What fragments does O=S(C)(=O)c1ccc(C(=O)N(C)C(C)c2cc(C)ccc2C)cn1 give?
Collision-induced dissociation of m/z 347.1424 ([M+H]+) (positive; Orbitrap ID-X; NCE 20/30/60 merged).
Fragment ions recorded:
pic 56.0493 / 9
pic 58.0285 / 34
pic 78.0336 / 19
pic 91.0540 / 5
pic 95.0364 / 7
pic 96.0442 / 7
pic 105.0697 / 17
pic 122.0235 / 51
pic 123.0552 / 9
pic 131.0855 / 11
pic 133.1011 / 97
pic 136.0392 / 6
pic 151.0502 / 11
pic 153.0658 / 35
pic 162.1277 / 52
pic 184.0063 / 13
pic 186.0220 / 8
pic 215.0485 / 100
pic 241.0642 / 8
pic 347.1420 / 59
